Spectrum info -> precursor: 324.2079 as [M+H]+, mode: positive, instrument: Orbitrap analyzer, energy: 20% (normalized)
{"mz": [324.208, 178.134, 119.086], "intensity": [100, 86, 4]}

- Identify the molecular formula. C20H25N3O
- Which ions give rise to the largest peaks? 178.134 C10H16N3+; 119.086 C9H11+
- Loss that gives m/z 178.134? C10H10O
- Best-matching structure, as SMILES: CCc1ccc(CC(=O)N2CCC(c3nccc(C)n3)CC2)cc1
